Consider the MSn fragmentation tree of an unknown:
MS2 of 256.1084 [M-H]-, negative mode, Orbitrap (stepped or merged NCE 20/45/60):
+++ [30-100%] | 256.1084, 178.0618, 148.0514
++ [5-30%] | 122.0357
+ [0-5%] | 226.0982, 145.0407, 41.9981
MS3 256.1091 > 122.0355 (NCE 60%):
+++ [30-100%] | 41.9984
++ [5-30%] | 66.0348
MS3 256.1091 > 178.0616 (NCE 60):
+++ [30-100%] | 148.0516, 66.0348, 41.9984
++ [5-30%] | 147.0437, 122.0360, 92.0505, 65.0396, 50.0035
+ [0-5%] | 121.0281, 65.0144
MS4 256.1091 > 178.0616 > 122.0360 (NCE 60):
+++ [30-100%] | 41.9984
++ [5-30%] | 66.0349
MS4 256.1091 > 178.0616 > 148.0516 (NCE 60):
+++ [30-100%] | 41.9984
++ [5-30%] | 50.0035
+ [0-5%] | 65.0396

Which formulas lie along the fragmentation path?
C14H14N3O2- -(C9H10O)-> C5H4N3O-
C14H14N3O2- -(C6H6)-> C8H8N3O2- -(C3H4O)-> C5H4N3O-
C14H14N3O2- -(C6H6)-> C8H8N3O2- -(CH2O)-> C7H6N3O-
1. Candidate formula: C14H15N3O2
2. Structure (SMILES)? O=C(Nc1cc(C2CCCO2)n[nH]1)c1ccccc1
